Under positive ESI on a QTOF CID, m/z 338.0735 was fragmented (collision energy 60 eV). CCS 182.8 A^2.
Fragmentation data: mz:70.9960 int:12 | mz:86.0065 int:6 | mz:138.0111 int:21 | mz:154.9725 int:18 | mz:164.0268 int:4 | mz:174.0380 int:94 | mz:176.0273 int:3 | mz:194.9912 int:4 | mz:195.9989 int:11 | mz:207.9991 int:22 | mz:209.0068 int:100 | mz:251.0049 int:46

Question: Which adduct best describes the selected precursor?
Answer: [M+H]+
Question: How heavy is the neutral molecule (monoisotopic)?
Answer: 337.0652
Question: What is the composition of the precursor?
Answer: C15H17ClN3O2S+
Question: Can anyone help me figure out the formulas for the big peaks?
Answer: 251.0049 C11H8ClN2OS+, 207.9991 C10H7ClNS+, 174.0380 C10H8NS+
Question: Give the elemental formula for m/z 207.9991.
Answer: C10H7ClNS+
Question: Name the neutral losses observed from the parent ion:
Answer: C4H9NO (morpholine) to 251.0049
Question: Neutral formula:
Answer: C15H16ClN3O2S
Question: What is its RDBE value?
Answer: 9
Question: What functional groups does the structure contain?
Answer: urea, benzene ring, morpholine, thiazole, aryl chloride
Question: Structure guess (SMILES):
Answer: O=C(NCc1cnc(-c2ccc(Cl)cc2)s1)N1CCOCC1
